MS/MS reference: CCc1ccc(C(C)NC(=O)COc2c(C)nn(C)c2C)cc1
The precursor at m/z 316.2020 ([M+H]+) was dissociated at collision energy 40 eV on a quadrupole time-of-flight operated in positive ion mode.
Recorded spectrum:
strong (>30%): 105.070 127.087 133.102
medium (5-30%): 91.054 125.071
weak (<5%): 77.039 79.055 97.076 103.055 109.076 131.085 139.087 184.107
